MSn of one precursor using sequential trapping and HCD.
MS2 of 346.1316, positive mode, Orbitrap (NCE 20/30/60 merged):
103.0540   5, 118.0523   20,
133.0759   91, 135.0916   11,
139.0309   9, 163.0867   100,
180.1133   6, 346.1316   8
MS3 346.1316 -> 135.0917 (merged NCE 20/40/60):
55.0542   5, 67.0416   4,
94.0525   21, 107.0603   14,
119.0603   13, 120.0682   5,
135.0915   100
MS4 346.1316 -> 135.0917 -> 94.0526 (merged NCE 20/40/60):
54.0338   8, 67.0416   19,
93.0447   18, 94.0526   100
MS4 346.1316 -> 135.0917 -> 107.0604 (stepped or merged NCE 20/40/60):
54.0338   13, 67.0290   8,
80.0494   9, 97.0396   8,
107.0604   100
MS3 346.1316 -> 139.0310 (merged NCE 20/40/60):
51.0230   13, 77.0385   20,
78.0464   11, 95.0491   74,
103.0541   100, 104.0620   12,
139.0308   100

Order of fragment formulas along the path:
C18H21ClN3O2+ -(C10H10ClNO2)-> C8H11N2+ -(C3H5)-> C5H6N2+
C18H21ClN3O2+ -(C10H10ClNO2)-> C8H11N2+ -(C2H4)-> C6H7N2+
C18H21ClN3O2+ -(C10H13N3O2)-> C8H8Cl+
Question: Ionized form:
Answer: [M+H]+
Question: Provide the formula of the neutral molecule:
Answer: C18H20ClN3O2
Question: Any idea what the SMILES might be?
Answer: O=C(CCc1cccc(Cl)c1)NC1(c2ncccn2)CCOCC1
